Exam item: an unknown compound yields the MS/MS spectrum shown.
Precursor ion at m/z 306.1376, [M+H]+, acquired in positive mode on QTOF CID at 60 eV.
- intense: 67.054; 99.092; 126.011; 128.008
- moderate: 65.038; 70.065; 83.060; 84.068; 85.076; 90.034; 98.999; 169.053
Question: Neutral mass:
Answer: 305.1295
Question: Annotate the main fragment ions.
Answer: 126.011 C6H5ClN+, 99.092 C5H11N2+, 90.034 C6H4N+, 67.054 C5H7+, 65.038 C5H5+
Question: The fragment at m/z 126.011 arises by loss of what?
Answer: C10H16N2O
Question: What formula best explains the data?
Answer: C16H20ClN3O
Question: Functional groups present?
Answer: amide, tertiary amine, pyridine, piperazine, aryl chloride
Question: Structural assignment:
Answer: O=C(C1CC=CC1)N1CCN(Cc2ccc(Cl)cn2)CC1
Question: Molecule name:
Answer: 1-[(5-chloropyridin-2-yl)methyl]-4-(cyclopent-3-ene-1-carbonyl)piperazine
